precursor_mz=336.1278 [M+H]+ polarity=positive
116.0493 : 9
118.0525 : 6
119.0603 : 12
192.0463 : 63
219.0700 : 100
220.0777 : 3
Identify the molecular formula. C18H17N5S
Fragmentation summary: 220.0777 C10H12N4S+; 219.0700 C10H11N4S+; 192.0463 C8H8N4S+; 116.0493 C8H6N+
DBE: 13
Enter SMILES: CCn1c(SCc2ccccc2C#N)nnc1-c1ccc(N)cc1
Instrument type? Orbitrap ID-X
Which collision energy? NCE 60%
